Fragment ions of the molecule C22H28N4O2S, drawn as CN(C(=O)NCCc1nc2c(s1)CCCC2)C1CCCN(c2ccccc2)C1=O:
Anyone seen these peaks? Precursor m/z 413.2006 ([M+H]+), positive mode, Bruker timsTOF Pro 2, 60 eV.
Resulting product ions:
77.0386	2	C6H5+
79.0542	6	C6H7+
84.0808	4	C5H10N+
113.0407	6
138.0375	11	C7H8NS+
166.0689	100	C9H12NS+
168.0659	6
